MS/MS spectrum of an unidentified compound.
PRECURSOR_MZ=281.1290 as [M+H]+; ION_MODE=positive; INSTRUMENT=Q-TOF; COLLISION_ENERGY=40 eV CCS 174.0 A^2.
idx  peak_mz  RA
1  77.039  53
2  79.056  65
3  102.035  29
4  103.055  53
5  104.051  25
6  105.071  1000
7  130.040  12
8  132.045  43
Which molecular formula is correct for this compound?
C17H16N2O2
Proposed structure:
Cc1ccccc1CNC(=O)COc1ccc(C#N)cc1
